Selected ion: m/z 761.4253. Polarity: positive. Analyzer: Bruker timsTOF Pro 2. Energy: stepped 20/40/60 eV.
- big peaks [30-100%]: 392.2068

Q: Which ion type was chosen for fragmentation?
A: [2M+Na]+
Q: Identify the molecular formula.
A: C20H27N5O2
